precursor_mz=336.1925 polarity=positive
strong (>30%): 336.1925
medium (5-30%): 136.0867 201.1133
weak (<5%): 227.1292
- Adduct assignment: [M+H]+
- Determine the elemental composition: C18H21N7
- Formula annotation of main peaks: 201.1133 C11H13N4+; 136.0867 C7H10N3+
- What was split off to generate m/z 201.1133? C7H9N3
- Structure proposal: Cc1ccnc(N2CCN(c3nccn4nc(C5CC5)cc34)CC2)n1
- Which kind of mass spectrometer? Orbitrap ID-X
- Energy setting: NCE 20%
